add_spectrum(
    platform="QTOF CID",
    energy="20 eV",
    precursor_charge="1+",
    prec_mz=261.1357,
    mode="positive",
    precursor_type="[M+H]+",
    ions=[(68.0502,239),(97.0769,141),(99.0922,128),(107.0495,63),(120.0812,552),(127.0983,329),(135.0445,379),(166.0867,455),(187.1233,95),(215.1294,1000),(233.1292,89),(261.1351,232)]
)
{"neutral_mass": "260.1273", "candidate_formulas": "C11H21N2O3P (-2.1 ppm), C12H21ClN2O2 (-2.8 ppm), C13H16N4O2 (+4.2 ppm), C13H24OS2 (+6.0 ppm), C12H20O6 (+9.4 ppm); 13 CHNOPSFCl formulas within 10 ppm", "formula": "C13H16N4O2", "neutral_losses": "CH2O2 (formic acid (or H2O + CO)) to 215.1294", "smiles": "CN(Cc1cn(C)nn1)C(C(=O)O)c1ccccc1"}
